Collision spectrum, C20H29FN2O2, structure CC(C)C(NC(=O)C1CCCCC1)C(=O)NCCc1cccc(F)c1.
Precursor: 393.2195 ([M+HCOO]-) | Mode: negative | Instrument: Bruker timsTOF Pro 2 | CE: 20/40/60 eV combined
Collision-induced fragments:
109.0461 <15>  115.0872 <4>  225.1608 <55>  237.1420 <4>  347.2142 <100>
Ion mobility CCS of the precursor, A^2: 197.7
